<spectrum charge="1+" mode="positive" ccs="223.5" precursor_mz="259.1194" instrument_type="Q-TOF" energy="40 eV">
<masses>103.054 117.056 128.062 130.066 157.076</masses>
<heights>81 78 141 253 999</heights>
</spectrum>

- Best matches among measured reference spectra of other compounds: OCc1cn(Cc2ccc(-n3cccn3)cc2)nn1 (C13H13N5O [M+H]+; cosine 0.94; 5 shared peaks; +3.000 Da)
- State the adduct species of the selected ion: [M+H]+
- Empirical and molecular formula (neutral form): C13H14N4O2
- What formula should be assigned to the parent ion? C13H15N4O2+
- What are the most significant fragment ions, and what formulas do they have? 157.076 C10H9N2+
- Enter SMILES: CNC(=O)NC(=O)Cn1cc(-c2ccccc2)cn1
